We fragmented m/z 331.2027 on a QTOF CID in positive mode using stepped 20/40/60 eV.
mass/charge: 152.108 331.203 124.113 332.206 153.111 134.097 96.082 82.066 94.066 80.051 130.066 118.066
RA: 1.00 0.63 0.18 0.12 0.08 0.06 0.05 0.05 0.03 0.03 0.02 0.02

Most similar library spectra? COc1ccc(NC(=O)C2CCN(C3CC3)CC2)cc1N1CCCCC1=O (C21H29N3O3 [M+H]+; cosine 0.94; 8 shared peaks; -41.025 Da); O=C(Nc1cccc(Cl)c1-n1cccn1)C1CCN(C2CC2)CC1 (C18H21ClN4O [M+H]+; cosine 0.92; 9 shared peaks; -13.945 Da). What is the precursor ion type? [M+H]+. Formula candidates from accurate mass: C11H28ClFN6O2 (+2.4 ppm), C10H28FN6O3P (+2.9 ppm), C19H26N2O3 (+3.3 ppm), C14H27ClN6O (+5.9 ppm); 26 CHNOPSFCl formulas within 10 ppm. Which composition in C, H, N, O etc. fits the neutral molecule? C19H26N2O3. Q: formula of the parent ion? C19H27N2O3+. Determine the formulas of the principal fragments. 152.108 C9H14NO+; 134.097 C9H12N+; 124.113 C8H14N+; 96.082 C6H10N+; 94.066 C6H8N+; 82.066 C5H8N+. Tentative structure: CCN(C(=O)C1CCN(C2CC2)CC1)c1ccccc1C(=O)OC. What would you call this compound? methyl 2-(N-ethyl-1-cyclopropylpiperidine-4-amido)benzoate.
